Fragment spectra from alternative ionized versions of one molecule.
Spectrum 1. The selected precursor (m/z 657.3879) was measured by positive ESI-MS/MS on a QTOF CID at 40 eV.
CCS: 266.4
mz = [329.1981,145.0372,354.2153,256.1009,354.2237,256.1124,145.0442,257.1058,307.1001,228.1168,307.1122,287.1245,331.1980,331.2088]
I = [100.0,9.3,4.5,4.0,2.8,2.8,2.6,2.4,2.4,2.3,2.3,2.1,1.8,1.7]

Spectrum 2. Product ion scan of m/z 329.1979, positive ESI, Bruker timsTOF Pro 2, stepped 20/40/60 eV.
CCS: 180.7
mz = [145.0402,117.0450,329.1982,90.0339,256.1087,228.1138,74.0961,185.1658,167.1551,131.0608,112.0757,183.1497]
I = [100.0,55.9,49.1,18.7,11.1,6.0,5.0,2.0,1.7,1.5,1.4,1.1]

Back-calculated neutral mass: 328.1903 from 657.3879 as [2M+H]+, 328.1906 from 329.1979 as [M+H]+.
1. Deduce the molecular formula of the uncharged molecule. C18H24N4O2
2. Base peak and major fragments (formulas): from the [2M+H]+ precursor, 329.1981 C18H25N4O2+
3. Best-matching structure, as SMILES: CC(C)N(C)C(=O)C1CCN(C(=O)c2cccc3[nH]ncc23)CC1
